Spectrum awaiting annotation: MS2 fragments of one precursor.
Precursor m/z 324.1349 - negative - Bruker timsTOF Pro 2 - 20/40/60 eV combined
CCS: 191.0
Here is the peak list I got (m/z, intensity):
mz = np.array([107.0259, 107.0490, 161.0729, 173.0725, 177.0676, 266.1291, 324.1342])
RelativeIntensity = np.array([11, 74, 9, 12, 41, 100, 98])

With [M-H]- as the ion type, we get M = 324.1349 + 1.0073 = 325.1422.
How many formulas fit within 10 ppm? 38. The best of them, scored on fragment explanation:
C13H20ClN7O +1.2 ppm, 100%
C18H19N3O3 -1.4 ppm, 100%
C12H20N7O2P +1.7 ppm, 100%
C14H15N9O +6.8 ppm, 100%
Explained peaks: C18H19N3O3 ties C14H15N9O. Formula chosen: C18H19N3O3 (-1.4 ppm, RDBE 11).
Assign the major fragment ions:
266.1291 C16H16N3O-, loss of C2H2O2
161.0729 C9H9N2O-, loss of C9H9NO2
107.0490 C7H7O-, loss of C11H11N3O2
Give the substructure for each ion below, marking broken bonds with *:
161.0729 *c1ccc(NC(=O)C2CC2)nc1
107.0490 *Oc1ccc(C)cc1
With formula C18H19N3O3, the structure that explains the spectrum is Cc1ccc(OCC(=O)Nc2ccc(NC(=O)C3CC3)nc2)cc1.
